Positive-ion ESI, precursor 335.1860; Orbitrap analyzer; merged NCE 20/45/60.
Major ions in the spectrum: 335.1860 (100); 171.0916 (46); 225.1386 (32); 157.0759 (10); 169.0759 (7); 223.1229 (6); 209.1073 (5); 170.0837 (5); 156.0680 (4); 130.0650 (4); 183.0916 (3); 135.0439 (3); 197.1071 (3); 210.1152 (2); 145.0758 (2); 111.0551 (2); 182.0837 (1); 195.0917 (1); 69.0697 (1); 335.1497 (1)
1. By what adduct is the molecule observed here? [M+H]+
2. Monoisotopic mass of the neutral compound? 334.1794
3. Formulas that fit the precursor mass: C12H26N6O3S (0.0 ppm), C20H22N4O (-1.9 ppm), C13H19FN10 (+2.7 ppm), C14H27ClN4O3 (+4.7 ppm); 15 CHNOPSFCl formulas within 5 ppm
4. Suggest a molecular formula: C20H22N4O
5. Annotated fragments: 225.1386 C15H17N2+; 223.1229 C15H15N2+; 209.1073 C14H13N2+; 171.0916 C11H11N2+; 170.0837 C11H10N2+; 169.0759 C11H9N2+; 157.0759 C10H9N2+; 156.0680 C10H8N2+
6. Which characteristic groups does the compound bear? benzene ring, pyridine, piperidine, pyrimidine
7. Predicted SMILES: C(Oc1ncc(C)cn1)C1CCCN(c2ccnc3ccccc23)C1
